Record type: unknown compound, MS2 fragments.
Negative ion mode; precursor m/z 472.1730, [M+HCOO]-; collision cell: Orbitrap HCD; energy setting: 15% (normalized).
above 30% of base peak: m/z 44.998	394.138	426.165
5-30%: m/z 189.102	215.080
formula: C22H25N3O6
smiles: COC(=O)c1cc(OC)c(OC)cc1NC(=O)NCCc1c[nH]c2ccc(OC)cc12
